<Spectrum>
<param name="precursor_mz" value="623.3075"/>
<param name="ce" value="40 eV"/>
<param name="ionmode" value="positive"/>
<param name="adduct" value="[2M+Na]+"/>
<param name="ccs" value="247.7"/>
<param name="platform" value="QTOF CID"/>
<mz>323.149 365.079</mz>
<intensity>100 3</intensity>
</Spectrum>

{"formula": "C16H20N4O2", "fragments": "323.149 C16H20N4NaO2+"}
